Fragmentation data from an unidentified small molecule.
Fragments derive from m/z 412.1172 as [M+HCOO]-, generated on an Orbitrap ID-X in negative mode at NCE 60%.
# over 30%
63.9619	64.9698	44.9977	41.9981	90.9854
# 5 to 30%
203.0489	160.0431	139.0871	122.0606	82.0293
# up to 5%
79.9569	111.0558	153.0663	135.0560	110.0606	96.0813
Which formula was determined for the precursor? C17H22N3O7S-. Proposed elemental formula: C16H21N3O5S. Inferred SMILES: COc1ccc(CNC(=O)N2CC3(C2)C(C(N)=O)CCS3(=O)=O)cc1.
